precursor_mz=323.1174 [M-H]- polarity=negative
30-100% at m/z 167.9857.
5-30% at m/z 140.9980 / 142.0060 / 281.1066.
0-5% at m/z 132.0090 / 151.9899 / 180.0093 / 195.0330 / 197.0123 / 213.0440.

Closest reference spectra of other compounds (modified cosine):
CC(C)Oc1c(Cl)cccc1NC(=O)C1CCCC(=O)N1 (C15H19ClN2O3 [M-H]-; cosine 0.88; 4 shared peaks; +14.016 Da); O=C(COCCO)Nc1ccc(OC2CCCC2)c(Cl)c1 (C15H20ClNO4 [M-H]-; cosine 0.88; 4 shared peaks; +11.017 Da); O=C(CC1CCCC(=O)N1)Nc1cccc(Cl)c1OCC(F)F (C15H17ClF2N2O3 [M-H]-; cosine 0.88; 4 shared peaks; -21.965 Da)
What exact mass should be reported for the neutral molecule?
324.1241
Formula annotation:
C16H21ClN2O3
Formula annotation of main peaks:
281.1066 C14H18ClN2O2-; 213.0440 C9H10ClN2O2-; 167.9857 C7H3ClNO2-; 142.0060 C6H5ClNO-; 132.0090 C7H2NO2-
Which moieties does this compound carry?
amide; benzene ring; aryl chloride
Top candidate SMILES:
CC(=O)N(C)CC(=O)Nc1cc(Cl)ccc1OCC1CCC1
Instrument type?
Bruker timsTOF Pro 2
Energy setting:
40 eV
CCS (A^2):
178.3
